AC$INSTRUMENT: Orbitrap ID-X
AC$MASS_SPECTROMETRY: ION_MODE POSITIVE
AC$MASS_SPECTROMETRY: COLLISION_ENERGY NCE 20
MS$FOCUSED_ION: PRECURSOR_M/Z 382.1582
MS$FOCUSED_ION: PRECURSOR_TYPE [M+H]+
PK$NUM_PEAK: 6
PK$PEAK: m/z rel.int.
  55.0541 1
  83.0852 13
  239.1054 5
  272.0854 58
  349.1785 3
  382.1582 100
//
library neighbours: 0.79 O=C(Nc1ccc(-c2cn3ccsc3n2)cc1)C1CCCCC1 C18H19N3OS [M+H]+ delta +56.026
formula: C21H23N3O2S
fragments: 349.1785 C21H23N3O2+, 272.0854 C14H14N3OS+, 83.0852 C6H11+
smiles: CCN1C(=O)c2cccnc2Sc2cc(NC(=O)C3CCCCC3)ccc21
name: N-(6-ETHYL-5-OXO-5,6-DIHYDROPYRIDO[2,3-B][1,5]BENZOTHIAZEPIN-9-YL)CYCLOHEXANECARBOXAMIDE
